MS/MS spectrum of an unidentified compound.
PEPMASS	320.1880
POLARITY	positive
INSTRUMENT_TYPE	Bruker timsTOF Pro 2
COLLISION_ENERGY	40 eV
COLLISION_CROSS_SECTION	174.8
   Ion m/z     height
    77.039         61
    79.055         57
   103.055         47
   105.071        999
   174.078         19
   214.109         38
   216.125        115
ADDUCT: [M+H]+
FRAGMENTS: 216.125 C11H14N5+, 214.109 C11H12N5+, 105.071 C8H9+, 103.055 C8H7+, 79.055 C6H7+, 77.039 C6H5+
DIAGNOSTIC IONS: 77.039 = phenyl
FORMULA: C19H21N5
SMILES: Cc1ccccc1Cn1c(-c2ccccn2)nnc1N1CCCC1
